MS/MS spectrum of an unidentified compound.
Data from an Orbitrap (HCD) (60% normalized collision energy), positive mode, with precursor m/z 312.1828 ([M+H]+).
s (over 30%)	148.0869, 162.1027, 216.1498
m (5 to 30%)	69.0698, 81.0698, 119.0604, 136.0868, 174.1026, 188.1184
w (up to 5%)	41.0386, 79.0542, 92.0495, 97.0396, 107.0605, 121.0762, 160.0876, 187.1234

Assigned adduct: [M+H]+. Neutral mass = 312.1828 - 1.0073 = 311.1755 Da.
Of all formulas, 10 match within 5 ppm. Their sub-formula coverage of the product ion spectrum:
C14H22FN5O2 -0.7 ppm, 100%
C9H23ClFN9 +2.0 ppm, 40%
C15H26N3O2P -2.4 ppm, 100%
C17H21N5O +2.9 ppm, 100%
C16H26ClN3O -2.9 ppm, 65%
Equal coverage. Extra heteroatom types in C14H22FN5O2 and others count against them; C17H21N5O stands (+2.9 ppm, RDBE 10).
Main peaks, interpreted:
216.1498 C13H18N3+, loss of C4H4N2O
188.1184 C11H14N3+, loss of C6H8N2O
162.1027 C9H12N3+, loss of C8H10N2O
148.0869 C8H10N3+, loss of C9H12N2O
136.0868 C7H10N3+, loss of C10H12N2O
81.0698 C6H9+, loss of C11H13N5O
69.0698 C5H9+, loss of C12H13N5O
Rough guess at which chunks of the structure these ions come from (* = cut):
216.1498 *CC1CCN(c2ncnc3c2CCC3)CC1
188.1184 *CCN(CC*)c1ncnc2c1CCC2
136.0868 *N(*)c1ncnc2c1CCC2
The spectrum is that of 3-[(1-{5H,6H,7H-cyclopenta[d]pyrimidin-4-yl}piperidin-4-yl)methyl]-3,4-dihydropyrimidin-4-one, C17H21N5O, SMILES O=c1ccncn1CC1CCN(c2ncnc3c2CCC3)CC1.
